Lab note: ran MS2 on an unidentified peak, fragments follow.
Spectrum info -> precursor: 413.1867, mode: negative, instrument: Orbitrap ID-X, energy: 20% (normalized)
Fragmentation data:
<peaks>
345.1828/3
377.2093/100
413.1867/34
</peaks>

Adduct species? [M+Cl]-
Based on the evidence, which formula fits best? C21H26N6O
Elucidated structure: Cc1nc(NCCNC(=O)CCCc2ccccc2)cc(-n2ccnc2C)n1
